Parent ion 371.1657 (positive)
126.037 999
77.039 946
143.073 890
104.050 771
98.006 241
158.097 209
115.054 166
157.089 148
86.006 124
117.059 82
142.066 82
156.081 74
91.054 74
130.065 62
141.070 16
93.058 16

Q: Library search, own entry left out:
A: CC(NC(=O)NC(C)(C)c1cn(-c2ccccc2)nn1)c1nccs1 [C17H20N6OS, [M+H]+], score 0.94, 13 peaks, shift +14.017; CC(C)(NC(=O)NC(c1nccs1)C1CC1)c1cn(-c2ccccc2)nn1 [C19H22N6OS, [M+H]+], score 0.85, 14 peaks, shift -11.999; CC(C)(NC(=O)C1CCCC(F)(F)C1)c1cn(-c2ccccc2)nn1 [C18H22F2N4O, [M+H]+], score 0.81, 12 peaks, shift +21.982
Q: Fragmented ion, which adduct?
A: [M+H]+
Q: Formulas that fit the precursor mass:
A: C18H22N6OS (+2.3 ppm), C17H26N2O5S (+5.9 ppm), C15H28FO7P (+7.4 ppm), C20H31ClS2 (+7.7 ppm), C15H23ClF4N4 (+10.0 ppm); 82 CHNOPSFCl formulas within 10 ppm
Q: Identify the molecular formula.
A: C18H22N6OS
Q: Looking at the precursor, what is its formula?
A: C18H23N6OS+
Q: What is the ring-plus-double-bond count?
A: 11
Q: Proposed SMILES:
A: CCC(NC(=O)NC(C)(C)c1cn(-c2ccccc2)nn1)c1nccs1
Q: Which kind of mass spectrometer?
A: Bruker timsTOF Pro 2
Q: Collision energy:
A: 60 eV
Q: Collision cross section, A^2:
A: 190.6
